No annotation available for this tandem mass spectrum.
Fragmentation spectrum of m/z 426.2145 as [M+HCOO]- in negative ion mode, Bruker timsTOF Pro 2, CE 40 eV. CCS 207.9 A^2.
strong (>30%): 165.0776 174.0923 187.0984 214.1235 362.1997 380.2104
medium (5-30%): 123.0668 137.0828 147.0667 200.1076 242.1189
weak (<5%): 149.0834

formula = C21H27N5O2
smiles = CNc1cc(N2CC(O)CC2CNC(=O)c2ccc3c(c2)CCCC3)ncn1
